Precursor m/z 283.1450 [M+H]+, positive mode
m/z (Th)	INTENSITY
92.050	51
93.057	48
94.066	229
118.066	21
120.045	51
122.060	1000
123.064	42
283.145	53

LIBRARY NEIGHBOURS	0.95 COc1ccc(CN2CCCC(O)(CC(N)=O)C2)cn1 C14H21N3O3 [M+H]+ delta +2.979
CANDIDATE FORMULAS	C17H18N2O2 (+3.2 ppm), C7H16F2N8O2 (+4.6 ppm), C14H22ClF3 (+5.4 ppm), C9H23ClN6S (-5.7 ppm), C12H18F4N2O (+7.8 ppm); 22 CHNOPSFCl formulas within 10 ppm
FORMULA	C17H18N2O2
FRAGMENTS	122.060 C7H8NO+, 120.045 C7H6NO+, 94.066 C6H8N+, 93.057 C6H7N+, 92.050 C6H6N+
NAME	4-(6-methylpyridine-3-carbonyl)-2-phenylmorpholine
SMILES	c1(C(=O)N2CCOC(c3ccccc3)C2)ccc(C)nc1
INSTRUMENT	Bruker timsTOF Pro 2
COLLISION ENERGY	40 eV
